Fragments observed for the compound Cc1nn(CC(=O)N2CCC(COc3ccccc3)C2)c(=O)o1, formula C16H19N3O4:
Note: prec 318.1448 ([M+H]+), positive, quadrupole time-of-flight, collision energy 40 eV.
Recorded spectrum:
77.0379 163
82.0651 209
84.0804 311
91.0546 273
96.0806 181
105.0700 136
107.0491 999
113.0347 139
119.0492 270
133.0650 211
146.0728 102
147.0800 170
161.0963 280
178.1221 131
186.0913 171
231.1137 192
